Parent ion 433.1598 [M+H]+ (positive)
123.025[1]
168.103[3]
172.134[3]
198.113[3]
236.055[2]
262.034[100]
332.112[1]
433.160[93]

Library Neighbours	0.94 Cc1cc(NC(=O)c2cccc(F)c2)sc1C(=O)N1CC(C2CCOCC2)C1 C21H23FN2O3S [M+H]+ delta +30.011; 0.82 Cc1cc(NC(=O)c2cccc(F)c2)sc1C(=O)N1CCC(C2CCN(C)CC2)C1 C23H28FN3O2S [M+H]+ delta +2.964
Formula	C22H25FN2O4S
Fragments	262.034 C13H9FNO2S+, 198.113 C10H16NO3+, 172.134 C9H18NO2+
Smiles	Cc1cc(NC(=O)c2cccc(F)c2)sc1C(=O)N1CC(C)OC2(CCOCC2)C1
Name	3-fluoro-N-(4-methyl-5-{2-methyl-1,9-dioxa-4-azaspiro[5.5]undecane-4-carbonyl}thiophen-2-yl)benzamide
Instrument	Bruker timsTOF Pro 2
Collision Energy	20 eV
Ccs	209.2
